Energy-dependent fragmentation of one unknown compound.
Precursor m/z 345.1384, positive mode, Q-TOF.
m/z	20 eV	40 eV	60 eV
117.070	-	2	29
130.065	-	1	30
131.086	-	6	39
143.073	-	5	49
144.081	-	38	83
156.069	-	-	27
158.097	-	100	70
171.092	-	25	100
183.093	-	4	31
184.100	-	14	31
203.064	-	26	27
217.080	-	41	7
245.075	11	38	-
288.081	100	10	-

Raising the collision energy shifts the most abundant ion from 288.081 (C14H14N3O2S+) to 171.092 (C11H11N2+).
1. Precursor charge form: [M+H]+
2. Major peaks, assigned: 288.081 C14H14N3O2S+, 245.075 C13H13N2OS+, 217.080 C12H13N2S+, 203.064 C11H11N2S+, 171.092 C11H11N2+, 156.069 C10H8N2+
3. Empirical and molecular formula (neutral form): C17H20N4O2S
4. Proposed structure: Cc1ccc(-n2ccnc2SCC(=O)NC(=O)NC2CC2)c(C)c1
5. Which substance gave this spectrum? 3-cyclopropyl-1-(2-{[1-(2,4-dimethylphenyl)-1H-imidazol-2-yl]sulfanyl}acetyl)urea
